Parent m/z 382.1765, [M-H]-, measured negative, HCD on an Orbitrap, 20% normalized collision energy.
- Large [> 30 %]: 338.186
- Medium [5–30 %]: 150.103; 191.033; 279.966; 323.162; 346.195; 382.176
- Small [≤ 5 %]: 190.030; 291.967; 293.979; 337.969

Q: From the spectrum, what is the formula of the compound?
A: C21H25N3O4
Q: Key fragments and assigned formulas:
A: 338.186 C20H24N3O2-, 150.103 C8H12N3-
